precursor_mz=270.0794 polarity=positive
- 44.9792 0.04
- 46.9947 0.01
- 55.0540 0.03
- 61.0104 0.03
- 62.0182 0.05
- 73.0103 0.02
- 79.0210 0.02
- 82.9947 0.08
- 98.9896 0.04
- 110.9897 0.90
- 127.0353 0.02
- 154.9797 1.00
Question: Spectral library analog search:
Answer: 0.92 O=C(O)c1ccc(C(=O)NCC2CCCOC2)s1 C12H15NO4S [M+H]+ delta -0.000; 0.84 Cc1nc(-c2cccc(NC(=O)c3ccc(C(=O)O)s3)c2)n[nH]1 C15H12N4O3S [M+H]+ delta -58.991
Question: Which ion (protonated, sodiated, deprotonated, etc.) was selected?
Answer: [M+H]+
Question: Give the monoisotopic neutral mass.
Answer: 269.0722
Question: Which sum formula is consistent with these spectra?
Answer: C12H15NO4S
Question: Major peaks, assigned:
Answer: 154.9797 C6H3O3S+; 110.9897 C5H3OS+; 82.9947 C4H3S+
Question: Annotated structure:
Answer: CCC1COCCN1C(=O)c1ccc(C(=O)O)s1
Question: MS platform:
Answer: Orbitrap ID-X
Question: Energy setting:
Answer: NCE 60
